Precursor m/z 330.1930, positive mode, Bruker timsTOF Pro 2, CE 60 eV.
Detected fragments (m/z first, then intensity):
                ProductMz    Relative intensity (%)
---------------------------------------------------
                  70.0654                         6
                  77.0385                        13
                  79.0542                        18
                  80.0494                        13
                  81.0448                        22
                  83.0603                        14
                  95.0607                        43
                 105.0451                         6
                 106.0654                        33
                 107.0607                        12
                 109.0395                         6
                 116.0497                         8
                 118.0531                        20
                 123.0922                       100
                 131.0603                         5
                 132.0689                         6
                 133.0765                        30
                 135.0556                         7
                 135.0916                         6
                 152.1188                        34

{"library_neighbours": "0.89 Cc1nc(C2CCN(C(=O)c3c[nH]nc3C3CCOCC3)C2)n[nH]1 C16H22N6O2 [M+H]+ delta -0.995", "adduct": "[M+H]+", "candidate_formulas": "C9H25ClFN9O (+0.8 ppm), C17H23N5O2 (+1.7 ppm), C12H23F4N5O (+5.6 ppm), C12H29FN3O4P (-6.8 ppm); 26 CHNOPSFCl formulas within 10 ppm", "formula": "C17H23N5O2", "rdbe": "9", "smiles": "O=C(c1c[nH]nc1C1CCOCC1)N1CCCC(c2ncc[nH]2)C1"}
